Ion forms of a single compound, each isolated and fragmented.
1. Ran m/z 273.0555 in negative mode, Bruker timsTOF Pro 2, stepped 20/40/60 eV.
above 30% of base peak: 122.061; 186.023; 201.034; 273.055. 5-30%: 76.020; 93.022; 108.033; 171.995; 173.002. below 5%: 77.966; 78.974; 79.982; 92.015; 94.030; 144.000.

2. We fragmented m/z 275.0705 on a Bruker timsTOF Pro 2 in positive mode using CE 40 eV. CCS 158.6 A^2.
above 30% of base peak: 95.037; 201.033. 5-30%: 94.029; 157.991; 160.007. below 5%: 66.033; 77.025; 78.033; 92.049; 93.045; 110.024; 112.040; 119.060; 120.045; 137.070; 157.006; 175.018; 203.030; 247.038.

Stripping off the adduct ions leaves 274.0628 from 273.0555 as [M-H]-, 274.0632 from 275.0705 as [M+H]+.
Formula	C10H14N2O5S
Fragments	from the [M+H]+ precursor, 201.033 C7H9N2O3S+, 160.007 C5H6NO3S+, 157.991 C5H4NO3S+, 95.037 C5H5NO+, 94.029 C5H4NO+
Smiles	CCOc1ccc(S(=O)(=O)NC(C)C(=O)O)cn1
